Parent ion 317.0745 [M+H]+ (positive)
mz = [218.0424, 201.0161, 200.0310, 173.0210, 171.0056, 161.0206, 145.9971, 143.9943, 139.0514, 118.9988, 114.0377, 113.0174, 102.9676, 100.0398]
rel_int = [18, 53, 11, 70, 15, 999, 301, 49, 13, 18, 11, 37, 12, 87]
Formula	C11H16N4O3S2
Fragments	161.0206 C5H9N2S2+, 145.9971 C4H6N2S2+, 100.0398 C4H6NO2+
Groups	amide, thioether, thiazole
Smiles	CSc1sc(NC(=O)CNC(=O)CNC(C)=O)nc1C
Instrument	Bruker timsTOF Pro 2
Collision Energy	40 eV
Ccs	167.7
